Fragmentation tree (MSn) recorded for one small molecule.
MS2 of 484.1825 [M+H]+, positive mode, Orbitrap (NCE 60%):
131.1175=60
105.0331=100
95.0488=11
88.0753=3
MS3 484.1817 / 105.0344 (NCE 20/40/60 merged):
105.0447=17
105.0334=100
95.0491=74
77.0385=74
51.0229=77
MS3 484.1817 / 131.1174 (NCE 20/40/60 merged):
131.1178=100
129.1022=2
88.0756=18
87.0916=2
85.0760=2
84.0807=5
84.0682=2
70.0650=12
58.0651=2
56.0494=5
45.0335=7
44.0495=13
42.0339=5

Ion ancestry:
C26H31ClN3O2S+, minus C19H26ClN3OS gives C7H5O+
C26H31ClN3O2S+, minus C20H16ClNOS gives C6H15N2O+
Formula: C26H30ClN3O2S
Smiles: OCCN1CCN(C(c2ccc(Cl)cc2)c2cc(CC)sc2NC(=O)c2ccccc2)CC1
Name: N-(3-{(4-chlorophenyl)[4-(2-hydroxyethyl)piperazin-1-yl]methyl}-5-ethylthiophen-2-yl)benzamide
